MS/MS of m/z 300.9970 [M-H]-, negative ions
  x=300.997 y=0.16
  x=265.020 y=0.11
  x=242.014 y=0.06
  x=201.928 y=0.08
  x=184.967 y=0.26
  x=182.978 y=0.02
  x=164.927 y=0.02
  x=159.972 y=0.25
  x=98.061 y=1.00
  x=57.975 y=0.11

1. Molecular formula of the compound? C12H12Cl2N2OS
2. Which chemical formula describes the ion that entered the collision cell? C12H11Cl2N2OS-
3. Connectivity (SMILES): O=C(NC(=S)Nc1ccc(Cl)cc1Cl)C1CCC1
4. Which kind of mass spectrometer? Orbitrap ID-X
5. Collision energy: 20% (normalized)
